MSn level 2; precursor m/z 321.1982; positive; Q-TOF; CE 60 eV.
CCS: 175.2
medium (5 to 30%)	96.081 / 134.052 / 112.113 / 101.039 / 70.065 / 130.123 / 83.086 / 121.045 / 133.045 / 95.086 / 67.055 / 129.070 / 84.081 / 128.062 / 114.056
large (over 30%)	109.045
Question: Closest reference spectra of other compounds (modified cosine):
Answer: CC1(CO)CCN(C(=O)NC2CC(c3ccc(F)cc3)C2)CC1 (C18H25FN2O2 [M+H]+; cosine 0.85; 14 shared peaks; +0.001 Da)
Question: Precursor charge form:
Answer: [M+H]+
Question: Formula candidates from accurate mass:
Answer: C11H25FN8S (+0.7 ppm), C17H30ClFO2 (-2.9 ppm), C18H25FN2O2 (+2.9 ppm), C21H24N2O (+6.4 ppm), C11H22F2N8O (+7.7 ppm); 21 CHNOPSFCl formulas within 10 ppm
Question: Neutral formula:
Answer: C18H25FN2O2
Question: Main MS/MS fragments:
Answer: 134.052 C9H7F+, 112.113 C7H14N+, 109.045 C7H6F+, 101.039 C8H5+, 96.081 C6H10N+
Question: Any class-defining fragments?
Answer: 109.045 = fluorobenzyl
Question: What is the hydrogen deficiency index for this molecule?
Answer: 7
Question: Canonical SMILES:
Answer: CC1(CO)CCN(C(=O)NCC2(c3ccccc3F)CC2)CC1
Question: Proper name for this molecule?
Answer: N-{[1-(2-fluorophenyl)cyclopropyl]methyl}-4-(hydroxymethyl)-4-methylpiperidine-1-carboxamide
